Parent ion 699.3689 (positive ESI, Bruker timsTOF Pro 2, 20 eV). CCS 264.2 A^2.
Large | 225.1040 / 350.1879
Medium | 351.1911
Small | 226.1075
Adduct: [2M+H]+
Formula: C18H24FN3O3
